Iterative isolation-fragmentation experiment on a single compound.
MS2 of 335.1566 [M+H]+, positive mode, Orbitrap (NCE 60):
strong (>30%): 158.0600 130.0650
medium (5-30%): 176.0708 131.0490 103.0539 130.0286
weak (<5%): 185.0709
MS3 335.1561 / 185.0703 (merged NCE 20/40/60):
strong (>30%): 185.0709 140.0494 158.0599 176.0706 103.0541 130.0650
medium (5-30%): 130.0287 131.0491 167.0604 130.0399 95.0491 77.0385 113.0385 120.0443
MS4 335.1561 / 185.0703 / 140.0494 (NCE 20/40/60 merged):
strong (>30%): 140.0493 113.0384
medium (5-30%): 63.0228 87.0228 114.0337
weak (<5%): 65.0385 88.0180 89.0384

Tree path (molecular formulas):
C18H21F2N2O2+, minus C7H12F2O gives C11H9N2O+, minus CH3NO gives C10H6N+
{"formula": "C18H20F2N2O2", "smiles": "Cc1c(C(=O)NC2CCC(C(F)F)CC2)[nH]c(=O)c2ccccc12"}
